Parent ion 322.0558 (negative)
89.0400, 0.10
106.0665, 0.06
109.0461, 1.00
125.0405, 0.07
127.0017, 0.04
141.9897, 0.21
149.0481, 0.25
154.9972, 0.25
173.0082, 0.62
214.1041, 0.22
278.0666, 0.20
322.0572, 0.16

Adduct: [M-H]-
Neutral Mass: 323.0628
Candidate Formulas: C15H14FNO4S (+1.0 ppm), C7H14Cl2F3N7 (-2.8 ppm), C14H13NO8 (-3.2 ppm), C18H13NO3S (+4.5 ppm), C9H17Cl2F2N3O3 (+4.9 ppm); 72 CHNOPSFCl formulas within 10 ppm
Formula: C15H14FNO4S
Fragments: 173.0082 C7H6FO2S-; 154.9972 C7H4FOS-; 149.0481 C8H7NO2-; 141.9897 C6H3FOS-; 109.0461 C7H6F-
Smiles: Cc1cc(C(=O)O)ccc1NS(=O)(=O)c1cccc(F)c1C
Name: 4-(3-fluoro-2-methylbenzenesulfonamido)-3-methylbenzoic acid
Instrument: Bruker timsTOF Pro 2
Collision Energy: 40 eV
Ccs: 169.5
